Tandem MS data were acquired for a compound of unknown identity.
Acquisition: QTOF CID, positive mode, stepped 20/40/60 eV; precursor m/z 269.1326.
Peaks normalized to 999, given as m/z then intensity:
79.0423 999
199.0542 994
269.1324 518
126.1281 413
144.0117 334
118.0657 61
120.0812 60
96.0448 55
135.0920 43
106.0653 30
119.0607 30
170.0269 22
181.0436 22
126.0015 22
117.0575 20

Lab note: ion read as [M+H]+, so M = 269.1326 - 1.0073 = 268.1253 Da.
19 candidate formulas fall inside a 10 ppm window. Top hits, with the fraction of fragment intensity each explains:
C13H17F5 +1.1 ppm, 32%
C11H14F2N6 +1.9 ppm, 51%
C13H20N2O2S +2.9 ppm, 67%
C12H22ClFO3 +4.4 ppm, 32%
The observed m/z 126.1281 matches C8H16N+, which is contained in C13H20N2O2S and absent from C11H14F2N6.
C13H20N2O2S was retained as the molecular formula: +2.9 ppm, RDBE 5, best fragment agreement.
Here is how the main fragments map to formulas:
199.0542 C8H11N2O2S+, loss of C5H10
144.0117 C5H6NO2S+, loss of C8H15N
126.1281 C8H16N+, loss of C5H5NO2S
79.0423 C5H5N+, loss of C8H16NO2S
Explained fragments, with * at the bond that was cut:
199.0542 *N(C1CC1)S(=O)(=O)c1cccnc1
144.0117 *S(=O)(=O)c1cccnc1
126.1281 *N(C1CC1)C(C)C(C)C
79.0423 *c1cccnc1
What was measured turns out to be CC(C)C(C)N(C1CC1)S(=O)(=O)c1cccnc1, i.e. C13H20N2O2S.
Mirror-image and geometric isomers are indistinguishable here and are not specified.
